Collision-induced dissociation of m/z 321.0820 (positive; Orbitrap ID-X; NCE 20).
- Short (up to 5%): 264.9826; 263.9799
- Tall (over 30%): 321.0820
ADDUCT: [M+H]+
FORMULA: C14H10F6N2
